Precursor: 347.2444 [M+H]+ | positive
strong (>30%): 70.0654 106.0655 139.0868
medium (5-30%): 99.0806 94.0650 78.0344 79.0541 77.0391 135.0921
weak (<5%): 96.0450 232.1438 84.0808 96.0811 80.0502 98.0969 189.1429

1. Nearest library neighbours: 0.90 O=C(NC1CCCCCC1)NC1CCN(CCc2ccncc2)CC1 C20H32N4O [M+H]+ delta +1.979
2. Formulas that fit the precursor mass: C19H30N4O2 (+0.7 ppm), C19H38OS2 (+2.1 ppm), C17H35N2O3P (-4.1 ppm), C18H35ClN2O2 (-4.6 ppm), C14H28F2N8 (-9.8 ppm); 16 CHNOPSFCl formulas within 10 ppm
3. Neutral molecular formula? C19H30N4O2
4. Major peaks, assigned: 139.0868 C7H11N2O+, 106.0655 C7H8N+, 70.0654 C4H8N+
5. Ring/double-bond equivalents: 7
6. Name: 3-[1-(oxolan-2-yl)ethyl]-1-{1-[2-(pyridin-4-yl)ethyl]piperidin-4-yl}urea
7. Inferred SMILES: CC(NC(=O)NC1CCN(CCc2ccncc2)CC1)C1CCCO1
8. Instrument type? Bruker timsTOF Pro 2
9. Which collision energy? 60 eV
10. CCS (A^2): 184.0
